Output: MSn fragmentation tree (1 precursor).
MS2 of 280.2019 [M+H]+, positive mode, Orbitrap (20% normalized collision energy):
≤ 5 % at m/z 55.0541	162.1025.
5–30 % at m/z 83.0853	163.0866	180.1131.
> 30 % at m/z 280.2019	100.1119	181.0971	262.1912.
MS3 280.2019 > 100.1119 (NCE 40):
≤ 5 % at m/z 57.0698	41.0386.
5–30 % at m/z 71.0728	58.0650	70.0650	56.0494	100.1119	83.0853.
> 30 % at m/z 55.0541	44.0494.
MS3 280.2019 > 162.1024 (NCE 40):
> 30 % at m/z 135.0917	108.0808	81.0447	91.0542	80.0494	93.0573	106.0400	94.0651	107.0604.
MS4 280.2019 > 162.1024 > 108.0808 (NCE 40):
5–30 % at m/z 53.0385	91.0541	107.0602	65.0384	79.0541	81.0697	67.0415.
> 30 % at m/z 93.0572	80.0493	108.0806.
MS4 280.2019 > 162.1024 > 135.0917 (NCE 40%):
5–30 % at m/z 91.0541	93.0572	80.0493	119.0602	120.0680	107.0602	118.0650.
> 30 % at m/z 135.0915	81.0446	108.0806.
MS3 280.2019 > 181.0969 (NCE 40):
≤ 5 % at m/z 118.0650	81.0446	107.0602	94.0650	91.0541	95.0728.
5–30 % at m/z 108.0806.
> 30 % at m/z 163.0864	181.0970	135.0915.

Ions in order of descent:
C15H26N3O2+ -(C9H12N2O2)-> C6H14N+
C15H26N3O2+ -(C6H14O2)-> C9H12N3+ -(C2H2N2)-> C7H10N+
C15H26N3O2+ -(C6H14O2)-> C9H12N3+ -(CHN)-> C8H11N2+
1. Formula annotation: C15H25N3O2
2. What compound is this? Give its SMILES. C(=O)(NC(CO)C(C)CC)c1n[nH]c2c1CCCCC2
